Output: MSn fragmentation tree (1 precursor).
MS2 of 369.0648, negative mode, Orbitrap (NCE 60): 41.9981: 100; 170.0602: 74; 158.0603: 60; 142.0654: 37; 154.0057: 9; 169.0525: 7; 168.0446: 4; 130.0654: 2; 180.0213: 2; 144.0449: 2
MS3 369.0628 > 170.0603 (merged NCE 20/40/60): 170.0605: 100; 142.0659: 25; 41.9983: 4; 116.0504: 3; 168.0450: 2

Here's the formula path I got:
C19H14ClN2O4- -(C8H6ClNO3)-> C11H8NO-
Adduct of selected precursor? [M-H]-
Empirical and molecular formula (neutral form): C19H15ClN2O4
Chemical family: Benzoic acids and derivatives
Any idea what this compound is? rebamipide
What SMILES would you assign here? O=C(NC(Cc1cc(=O)[nH]c2ccccc12)C(=O)O)c1ccc(Cl)cc1
